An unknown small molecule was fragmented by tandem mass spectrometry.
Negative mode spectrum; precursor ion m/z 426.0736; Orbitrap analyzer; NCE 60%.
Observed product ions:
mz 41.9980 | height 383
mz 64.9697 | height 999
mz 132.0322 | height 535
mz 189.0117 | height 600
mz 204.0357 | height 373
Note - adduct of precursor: [M-H]-. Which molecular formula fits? C21H15F2N3O3S. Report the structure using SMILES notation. O=S(=O)(NCc1ccc(F)cc1)c1ccccc1-c1nc(-c2ccc(F)cc2)no1. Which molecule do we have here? 2-[3-(4-FLUOROPHENYL)-1,2,4-OXADIAZOL-5-YL]-N-[(4-FLUOROPHENYL)METHYL]BENZENE-1-SULFONAMIDE.
